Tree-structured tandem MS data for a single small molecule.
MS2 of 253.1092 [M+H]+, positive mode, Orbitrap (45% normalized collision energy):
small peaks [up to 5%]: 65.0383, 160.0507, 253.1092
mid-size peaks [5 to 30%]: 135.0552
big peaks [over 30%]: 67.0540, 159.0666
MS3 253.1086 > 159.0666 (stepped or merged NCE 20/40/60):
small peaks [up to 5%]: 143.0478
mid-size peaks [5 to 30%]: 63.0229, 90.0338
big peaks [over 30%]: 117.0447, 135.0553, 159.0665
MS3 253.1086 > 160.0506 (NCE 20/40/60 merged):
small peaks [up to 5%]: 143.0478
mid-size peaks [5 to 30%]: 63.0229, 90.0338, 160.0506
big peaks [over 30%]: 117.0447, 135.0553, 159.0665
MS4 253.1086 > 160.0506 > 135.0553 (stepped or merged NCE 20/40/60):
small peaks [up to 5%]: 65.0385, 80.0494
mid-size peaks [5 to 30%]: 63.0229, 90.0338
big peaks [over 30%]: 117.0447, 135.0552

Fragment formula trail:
C14H13N4O+ -(C6H6O)-> C8H7N4+
- Which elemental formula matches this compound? C14H12N4O
- Structural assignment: n1oc(C2CC=CC2)nc1-c1nccc2[nH]ccc12
